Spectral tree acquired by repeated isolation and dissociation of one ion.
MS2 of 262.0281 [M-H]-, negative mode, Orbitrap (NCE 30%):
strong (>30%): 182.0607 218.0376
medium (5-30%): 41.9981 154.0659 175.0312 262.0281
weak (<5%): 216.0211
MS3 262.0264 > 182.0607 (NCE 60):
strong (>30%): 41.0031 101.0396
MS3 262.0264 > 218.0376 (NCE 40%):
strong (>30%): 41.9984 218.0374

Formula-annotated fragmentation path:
C13H9ClNO3- -(CHClO2)-> C12H8NO-
C13H9ClNO3- -(CO2)-> C12H9ClNO-
1. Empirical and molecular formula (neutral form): C13H10ClNO3
2. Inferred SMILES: O=C(O)c1ccc(=O)n(Cc2ccccc2Cl)c1
